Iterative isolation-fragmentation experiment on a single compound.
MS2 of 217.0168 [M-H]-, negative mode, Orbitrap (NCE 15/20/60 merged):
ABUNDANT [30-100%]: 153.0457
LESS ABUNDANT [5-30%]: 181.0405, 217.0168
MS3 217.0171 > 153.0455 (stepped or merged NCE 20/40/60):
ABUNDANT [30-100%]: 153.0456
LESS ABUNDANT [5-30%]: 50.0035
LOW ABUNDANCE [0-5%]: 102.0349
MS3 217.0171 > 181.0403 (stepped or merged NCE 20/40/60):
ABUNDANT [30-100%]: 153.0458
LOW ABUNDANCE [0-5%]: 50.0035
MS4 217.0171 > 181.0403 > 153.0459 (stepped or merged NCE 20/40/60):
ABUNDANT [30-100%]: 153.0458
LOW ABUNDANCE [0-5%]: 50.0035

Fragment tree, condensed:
C11H6ClN2O- -(CHClO)-> C10H5N2-
C11H6ClN2O- -(ClH)-> C11H5N2O- -(CO)-> C10H5N2-
{"formula": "C11H7ClN2O", "smiles": "Clc1ncoc1-c1c[nH]c2ccccc12", "name": "Streptochlorin", "main_family": "Pseudonocardiaceae"}
